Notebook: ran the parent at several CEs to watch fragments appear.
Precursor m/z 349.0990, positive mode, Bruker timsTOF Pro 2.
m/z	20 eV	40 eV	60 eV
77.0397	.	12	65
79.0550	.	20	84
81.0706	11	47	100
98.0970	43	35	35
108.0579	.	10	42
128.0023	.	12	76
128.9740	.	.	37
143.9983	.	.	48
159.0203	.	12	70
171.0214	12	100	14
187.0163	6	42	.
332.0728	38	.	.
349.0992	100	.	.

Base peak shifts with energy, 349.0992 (C14H22ClN2O4S+) first, then 81.0706 (C6H9+) at the top of the ramp.
{"adduct": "[M+H]+", "fragments": "332.0728 C14H19ClNO4S+; 171.0214 C8H8ClO2+; 159.0203 C7H8ClO2+; 98.0970 C6H12N+; 81.0706 C6H9+; 79.0550 C6H7+; 77.0397 C6H5+", "formula": "C14H21ClN2O4S", "smiles": "Clc1cc(OC)c(OC)cc1S(=O)(=O)NC1CCCCC1N"}
